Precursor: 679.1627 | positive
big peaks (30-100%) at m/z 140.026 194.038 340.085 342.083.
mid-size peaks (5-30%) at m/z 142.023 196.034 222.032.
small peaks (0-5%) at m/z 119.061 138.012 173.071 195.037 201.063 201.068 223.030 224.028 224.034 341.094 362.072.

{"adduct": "[2M+H]+", "formula": "C18H14ClN3O2", "groups": "lactam, benzene ring, aryl chloride", "smiles": "O=C1CC(c2nc(-c3ccccc3)no2)CN1c1ccccc1Cl", "instrument": "Bruker timsTOF Pro 2", "collision_energy": "40 eV", "ccs": "247.5"}
